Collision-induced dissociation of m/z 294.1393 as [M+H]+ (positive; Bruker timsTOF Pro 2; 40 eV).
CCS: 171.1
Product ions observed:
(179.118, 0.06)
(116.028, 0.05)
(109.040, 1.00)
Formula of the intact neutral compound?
C13H19N5OS
Proposed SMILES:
CCC(CC)n1nc(C(=O)Nc2nnc(C)s2)cc1C
What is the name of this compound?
5-methyl-N-(5-methyl-1,3,4-thiadiazol-2-yl)-1-(pentan-3-yl)-1H-pyrazole-3-carboxamide
